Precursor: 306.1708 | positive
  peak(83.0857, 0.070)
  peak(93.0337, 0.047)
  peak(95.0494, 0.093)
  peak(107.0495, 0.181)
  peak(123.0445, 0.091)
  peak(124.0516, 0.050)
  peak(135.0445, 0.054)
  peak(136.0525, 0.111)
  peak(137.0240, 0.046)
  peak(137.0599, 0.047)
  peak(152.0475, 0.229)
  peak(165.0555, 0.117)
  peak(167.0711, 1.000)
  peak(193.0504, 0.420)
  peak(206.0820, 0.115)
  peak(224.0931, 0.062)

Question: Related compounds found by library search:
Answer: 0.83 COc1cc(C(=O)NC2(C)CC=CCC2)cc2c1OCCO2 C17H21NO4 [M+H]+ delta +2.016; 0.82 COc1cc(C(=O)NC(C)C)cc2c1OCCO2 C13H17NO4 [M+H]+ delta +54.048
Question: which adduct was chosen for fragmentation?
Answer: [M+H]+
Question: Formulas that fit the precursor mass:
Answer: C17H23NO4 (+2.7 ppm), C12H24ClN5O2 (+5.5 ppm), C12H23F4NO3 (+6.9 ppm); 18 CHNOPSFCl formulas within 10 ppm
Question: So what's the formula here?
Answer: C17H23NO4
Question: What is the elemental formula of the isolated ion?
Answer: C17H24NO4+
Question: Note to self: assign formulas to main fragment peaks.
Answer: 193.0504 C10H9O4+; 167.0711 C9H11O3+; 107.0495 C7H7O+
Question: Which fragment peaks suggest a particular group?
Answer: 135.0445 = methylenedioxybenzyl or methoxybenzoyl
Question: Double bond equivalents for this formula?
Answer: 7
Question: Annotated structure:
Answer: COc1cc(C(=O)N(C)C2CCCCC2)cc2c1OCCO2
Question: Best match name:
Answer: N-cyclohexyl-8-methoxy-N-methyl-2,3-dihydro-1,4-benzodioxine-6-carboxamide
Question: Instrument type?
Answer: Bruker timsTOF Pro 2
Question: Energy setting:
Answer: 40 eV
Question: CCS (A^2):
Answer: 172.2
